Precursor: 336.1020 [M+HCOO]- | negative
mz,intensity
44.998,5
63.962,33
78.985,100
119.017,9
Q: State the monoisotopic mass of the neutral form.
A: 291.1041
Q: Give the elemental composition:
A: C14H17N3O2S
Q: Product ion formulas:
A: 119.017 C4H7O2S-; 78.985 CH3O2S-; 63.962 O2S-
Q: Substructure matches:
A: sulfone, benzene ring, pyrimidine
Q: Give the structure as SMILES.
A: Cc1ccc2ncnc(NCC3(S(C)(=O)=O)CC3)c2c1
Q: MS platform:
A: Orbitrap ID-X
Q: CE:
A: NCE 60
